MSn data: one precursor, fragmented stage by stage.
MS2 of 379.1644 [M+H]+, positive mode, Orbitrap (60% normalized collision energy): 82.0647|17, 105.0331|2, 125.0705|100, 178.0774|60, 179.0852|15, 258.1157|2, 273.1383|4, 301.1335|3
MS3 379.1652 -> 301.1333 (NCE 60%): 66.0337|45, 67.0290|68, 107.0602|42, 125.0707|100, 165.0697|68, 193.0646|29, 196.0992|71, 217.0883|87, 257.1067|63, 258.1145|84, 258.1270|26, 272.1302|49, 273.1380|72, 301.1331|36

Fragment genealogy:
C22H23N2O4+ -(C2H6O3)-> C20H17N2O+
Question: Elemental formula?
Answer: C22H22N2O4
Question: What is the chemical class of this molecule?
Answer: Benzenoids > Benzene and substituted derivatives > Diphenylmethanes
Question: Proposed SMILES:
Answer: c1ccccc1C(OC)(c1ccccc1)C(Oc1nc(C)cc(C)n1)C(=O)O
Question: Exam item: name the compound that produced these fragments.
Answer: Ambrisentan
